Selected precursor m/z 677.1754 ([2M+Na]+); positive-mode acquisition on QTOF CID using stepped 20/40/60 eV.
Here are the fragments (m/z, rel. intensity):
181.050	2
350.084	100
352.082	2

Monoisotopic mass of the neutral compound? 327.0929. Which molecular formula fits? C18H17NO3S. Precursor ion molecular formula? C36H34N2NaO6S2+. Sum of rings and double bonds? 11.
